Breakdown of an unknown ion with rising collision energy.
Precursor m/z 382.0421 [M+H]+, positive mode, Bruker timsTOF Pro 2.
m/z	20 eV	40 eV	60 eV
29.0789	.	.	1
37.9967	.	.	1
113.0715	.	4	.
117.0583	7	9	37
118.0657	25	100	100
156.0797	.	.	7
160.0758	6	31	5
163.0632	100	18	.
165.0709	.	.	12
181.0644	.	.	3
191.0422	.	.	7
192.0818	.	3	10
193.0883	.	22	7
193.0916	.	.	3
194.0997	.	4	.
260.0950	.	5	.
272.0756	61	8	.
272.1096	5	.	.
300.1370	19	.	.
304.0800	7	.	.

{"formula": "C16H15NO6S2", "smiles": "CS(=O)(=O)c1ccccc1S(=O)(=O)N1c2ccccc2CC1C(=O)O"}
